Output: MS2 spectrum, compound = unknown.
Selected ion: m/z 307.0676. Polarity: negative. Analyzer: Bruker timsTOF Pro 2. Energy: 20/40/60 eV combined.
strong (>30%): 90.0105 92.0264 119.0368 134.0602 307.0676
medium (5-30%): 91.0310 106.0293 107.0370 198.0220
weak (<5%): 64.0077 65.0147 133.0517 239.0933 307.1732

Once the [M-H]- adduct is accounted for, M = 307.0676 + 1.0073 = 308.0749 Da.
Accurate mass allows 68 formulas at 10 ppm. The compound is C13H13FN4O2S (+1.8 ppm, 9 rings plus double bonds).
My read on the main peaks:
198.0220 C6H6N4O2S-, loss of C7H6F
133.0517 C6H5N4-, loss of C7H7FO2S
119.0368 C5H3N4-, loss of C8H9FO2S
Substructure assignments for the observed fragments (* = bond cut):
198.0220 *S(=O)(=O)Nc1c(C#N)cnn1CC
133.0517 *Nc1c(C#N)cnn1CC
119.0368 *Cn1ncc(C#N)c1N*
Answer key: N-(4-cyano-1-ethyl-1H-pyrazol-5-yl)-1-(2-fluorophenyl)methanesulfonamide (C13H13FN4O2S); SMILES CCn1ncc(C#N)c1NS(=O)(=O)Cc1ccccc1F
